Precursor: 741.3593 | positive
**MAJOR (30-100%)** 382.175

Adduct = [2M+Na]+
Formula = C19H25N3O4
Rdbe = 9
Instrument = Bruker timsTOF Pro 2
Collision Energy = 20 eV
Ccs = 269.1
